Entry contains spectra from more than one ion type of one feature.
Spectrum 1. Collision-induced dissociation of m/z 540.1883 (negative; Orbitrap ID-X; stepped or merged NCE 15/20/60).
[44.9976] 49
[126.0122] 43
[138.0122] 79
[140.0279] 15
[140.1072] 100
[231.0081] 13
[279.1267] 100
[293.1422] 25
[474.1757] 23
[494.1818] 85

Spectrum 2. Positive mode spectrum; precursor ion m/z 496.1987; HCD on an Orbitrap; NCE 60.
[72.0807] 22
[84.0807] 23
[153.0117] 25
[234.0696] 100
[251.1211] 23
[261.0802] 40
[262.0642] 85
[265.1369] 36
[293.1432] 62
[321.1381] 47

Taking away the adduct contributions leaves 495.1901 from 540.1883 as [M+HCOO]-; 495.1914 from 496.1987 as [M+H]+.
Chemical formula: C23H28F3N5O2S
Which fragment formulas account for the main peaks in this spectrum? from the [M+H]+ precursor, 321.1381 C15H21N4O2S+; 293.1432 C14H21N4OS+; 262.0642 C12H12N3O2S+; 261.0802 C12H13N4OS+; 234.0696 C11H12N3OS+
Structural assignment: CCCNC(=O)C1CCCN(c2ccc(SCC(=O)NCc3ccc(C(F)(F)F)cc3)nn2)C1
